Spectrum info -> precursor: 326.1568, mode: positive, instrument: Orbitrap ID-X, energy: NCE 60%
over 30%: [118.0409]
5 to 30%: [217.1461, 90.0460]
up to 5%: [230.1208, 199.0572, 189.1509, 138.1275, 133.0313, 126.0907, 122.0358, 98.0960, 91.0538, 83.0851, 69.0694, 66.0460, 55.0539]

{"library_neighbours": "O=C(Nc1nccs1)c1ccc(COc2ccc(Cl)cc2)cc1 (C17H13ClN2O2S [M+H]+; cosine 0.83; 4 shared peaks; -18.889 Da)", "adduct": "[M+H]+", "candidate_formulas": "C12H27N3O3S2 (+0.4 ppm), C12H19N7O4 (-1.0 ppm), C20H23NOS (-1.6 ppm), C12H22ClF2N5O (+4.4 ppm); 15 CHNOPSFCl formulas within 5 ppm", "formula": "C20H23NOS", "class": "Benzene and substituted derivatives / Benzoic acids and derivatives", "smiles": "O=C(c1ccc(CSc2ccccc2)cc1)N1CCCCCC1"}
